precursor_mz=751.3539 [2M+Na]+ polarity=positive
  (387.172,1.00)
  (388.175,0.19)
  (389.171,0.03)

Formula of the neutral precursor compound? C19H28N2O3S
Which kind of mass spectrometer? Bruker timsTOF Pro 2
Which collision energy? 60 eV
Collision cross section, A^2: 274.2
